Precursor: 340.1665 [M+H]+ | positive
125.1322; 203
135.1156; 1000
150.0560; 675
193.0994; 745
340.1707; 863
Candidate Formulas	C19H21N3O3 (+2.7 ppm), C9H19F6N7 (-4.1 ppm), C15H25F3NO2P (+5.1 ppm); 45 CHNOPSFCl formulas within 10 ppm
Formula	C19H21N3O3
Smiles	Cc1onc(C2CC2)c1C(=O)NC(C)C(=O)N1CCc2ccccc21
Instrument	Bruker timsTOF Pro 2
Collision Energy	20 eV
Ccs	194.2
